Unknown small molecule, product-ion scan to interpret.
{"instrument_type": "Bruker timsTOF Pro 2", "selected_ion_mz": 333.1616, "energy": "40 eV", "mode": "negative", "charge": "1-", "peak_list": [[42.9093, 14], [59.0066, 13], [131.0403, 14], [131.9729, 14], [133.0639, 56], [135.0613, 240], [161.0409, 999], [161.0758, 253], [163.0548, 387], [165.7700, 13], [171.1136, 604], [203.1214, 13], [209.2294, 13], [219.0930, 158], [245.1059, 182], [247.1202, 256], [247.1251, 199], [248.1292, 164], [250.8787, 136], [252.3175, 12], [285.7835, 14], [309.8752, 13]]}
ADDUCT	[M-H]-
NEUTRAL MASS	334.1693
PRECURSOR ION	C18H22FN2O3-
FRAGMENTS	171.1136 C8H15N2O2-; 161.0409 C10H6FO-; 135.0613 C9H8F-
FORMULA	C18H23FN2O3
RDBE	8
GROUPS	carboxylic acid, amide, tertiary amine, benzene ring, piperazine, aryl fluoride
SMILES	C1Cc2cc(F)ccc2C1C(=O)N1CCN(C(C)CC(=O)O)CC1
